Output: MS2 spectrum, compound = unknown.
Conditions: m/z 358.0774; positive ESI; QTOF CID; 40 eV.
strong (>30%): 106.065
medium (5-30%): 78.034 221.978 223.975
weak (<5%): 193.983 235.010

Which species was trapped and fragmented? [M+H]+. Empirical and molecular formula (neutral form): C18H16ClN3OS. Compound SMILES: CN(CCc1ccccn1)C(=O)c1csc(-c2ccc(Cl)cc2)n1.
